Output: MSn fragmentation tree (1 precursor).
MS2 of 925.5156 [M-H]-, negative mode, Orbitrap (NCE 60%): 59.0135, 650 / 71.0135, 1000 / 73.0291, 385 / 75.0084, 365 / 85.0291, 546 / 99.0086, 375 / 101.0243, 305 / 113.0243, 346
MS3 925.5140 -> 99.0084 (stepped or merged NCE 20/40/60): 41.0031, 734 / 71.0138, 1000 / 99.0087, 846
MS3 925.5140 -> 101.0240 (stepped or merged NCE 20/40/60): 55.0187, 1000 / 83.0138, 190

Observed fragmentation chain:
C48H77O17- -(C44H74O14)-> C4H3O3-
C48H77O17- -(C44H72O14)-> C4H5O3-
Write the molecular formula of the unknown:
C48H78O17
What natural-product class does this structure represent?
Terpenoids; Triterpenoids; Oleanane triterpenoids
Which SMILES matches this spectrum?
CC1OC(OC2C(OC3C(OC4CCC5(C)C(CCC6(C)C5CC=C5C7CC(C)(C)CC(O)C7(C)CCC56C)C4(C)C)OC(C(=O)O)C(O)C3O)OC(CO)C(O)C2O)C(O)C(O)C1O
Best-documented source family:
Fabaceae
